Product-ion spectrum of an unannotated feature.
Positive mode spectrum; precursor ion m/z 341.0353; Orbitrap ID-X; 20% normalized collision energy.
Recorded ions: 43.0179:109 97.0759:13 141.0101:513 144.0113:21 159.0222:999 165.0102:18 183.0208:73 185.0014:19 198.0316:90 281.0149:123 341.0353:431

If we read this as [M+H]+, the neutral should be 341.0353 - 1.0073 = 340.0280 Da.
Mass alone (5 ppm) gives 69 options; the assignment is C14H13ClN2O4S, error -1.3 ppm, RDBE 9.
Main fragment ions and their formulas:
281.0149 C12H10ClN2O2S+, loss of acetic acid (C2H4O2)
198.0316 C9H9ClNO2+, loss of C5H5NO2S
183.0208 C9H8ClO2+, loss of C5H6N2O2S
159.0222 C5H7N2O2S+, loss of C9H7ClO2
43.0179 C2H3O+, loss of C12H11ClN2O3S
Identified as O=C(O)CC(NS(=O)(=O)c1cccnc1)c1cccc(Cl)c1 (molecular formula C14H13ClN2O4S).
Mirror-image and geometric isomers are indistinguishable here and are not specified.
